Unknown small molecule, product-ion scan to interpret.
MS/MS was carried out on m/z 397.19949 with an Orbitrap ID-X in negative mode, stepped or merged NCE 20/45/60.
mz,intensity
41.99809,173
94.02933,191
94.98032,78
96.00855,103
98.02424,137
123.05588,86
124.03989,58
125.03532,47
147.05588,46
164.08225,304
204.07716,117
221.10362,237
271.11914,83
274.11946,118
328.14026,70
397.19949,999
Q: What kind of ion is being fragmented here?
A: [M-H]-
Q: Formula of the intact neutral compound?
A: C20H26N6O3
Q: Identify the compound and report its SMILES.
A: CN1C(=O)CC(C(=O)NCc2cccnc2N2CCOCC2)C1c1nccn1C
